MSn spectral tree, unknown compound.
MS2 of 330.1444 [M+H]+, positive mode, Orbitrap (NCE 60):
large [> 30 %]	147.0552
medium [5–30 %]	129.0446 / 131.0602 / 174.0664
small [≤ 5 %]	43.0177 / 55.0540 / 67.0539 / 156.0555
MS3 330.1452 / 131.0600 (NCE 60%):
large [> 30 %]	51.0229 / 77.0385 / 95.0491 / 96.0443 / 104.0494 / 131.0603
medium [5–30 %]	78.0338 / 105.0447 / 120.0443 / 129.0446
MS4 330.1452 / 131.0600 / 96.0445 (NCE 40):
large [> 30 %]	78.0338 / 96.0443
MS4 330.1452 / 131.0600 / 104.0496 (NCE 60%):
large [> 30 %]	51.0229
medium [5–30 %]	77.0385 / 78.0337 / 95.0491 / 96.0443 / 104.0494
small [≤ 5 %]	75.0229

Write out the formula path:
C17H20N3O4+, minus C9H13NO4 gives C8H7N2+, minus CHN gives C7H6N+
Write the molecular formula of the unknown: C17H19N3O4. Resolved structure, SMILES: O=C(O)CCN(C(=O)c1nccc2cccnc12)C1CCOCC1.
